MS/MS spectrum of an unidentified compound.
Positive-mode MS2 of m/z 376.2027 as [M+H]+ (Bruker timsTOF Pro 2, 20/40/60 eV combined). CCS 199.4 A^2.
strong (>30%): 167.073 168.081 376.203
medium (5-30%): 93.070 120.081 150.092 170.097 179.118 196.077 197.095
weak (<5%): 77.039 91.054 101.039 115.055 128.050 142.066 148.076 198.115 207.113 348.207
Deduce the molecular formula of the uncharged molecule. C23H25N3O2. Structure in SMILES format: COc1c(C)cnc(CN(C)C(=O)c2cc(C3CC3)nc3ccccc23)c1C. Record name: 2-cyclopropyl-N-[(4-methoxy-3,5-dimethylpyridin-2-yl)methyl]-N-methylquinoline-4-carboxamide.
